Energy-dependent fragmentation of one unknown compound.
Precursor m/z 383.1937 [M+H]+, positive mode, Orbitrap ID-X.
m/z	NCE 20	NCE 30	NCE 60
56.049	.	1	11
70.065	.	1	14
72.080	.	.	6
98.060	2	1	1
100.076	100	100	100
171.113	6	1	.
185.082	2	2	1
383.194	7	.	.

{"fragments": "100.076 C5H10NO+; 70.065 C4H8N+; 56.049 C3H6N+", "formula": "C18H22N8O2", "smiles": "O=C(CN1CCOCC1)N1CCN(c2nc3ccccc3n3nnnc23)CC1"}
